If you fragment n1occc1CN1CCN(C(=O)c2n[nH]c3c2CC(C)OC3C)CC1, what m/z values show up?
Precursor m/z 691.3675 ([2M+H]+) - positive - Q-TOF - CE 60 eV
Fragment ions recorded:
179.0820, 100
168.1142, 88
346.1889, 70
222.1246, 66
303.1443, 35
99.0892, 6
223.1334, 4
169.1089, 4
163.0853, 3
Ion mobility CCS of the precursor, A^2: 257.2
